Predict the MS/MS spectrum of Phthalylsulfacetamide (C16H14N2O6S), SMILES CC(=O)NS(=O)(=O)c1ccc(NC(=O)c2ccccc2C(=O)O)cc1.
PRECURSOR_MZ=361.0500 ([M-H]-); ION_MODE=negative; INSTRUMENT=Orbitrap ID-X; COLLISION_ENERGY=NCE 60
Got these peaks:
196.0763 98
171.0230 5
120.9834 38
118.0293 13
92.0501 9
79.9568 88
77.9650 18
41.9980 100
